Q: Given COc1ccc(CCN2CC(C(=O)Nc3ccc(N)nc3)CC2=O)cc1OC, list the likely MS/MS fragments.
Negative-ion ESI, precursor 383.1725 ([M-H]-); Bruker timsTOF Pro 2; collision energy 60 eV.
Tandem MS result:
219.088:44 190.063:397 189.056:83 162.067:999 160.051:157 134.036:408 121.029:163 120.054:44 110.025:68 108.057:678 98.026:204 82.029:54
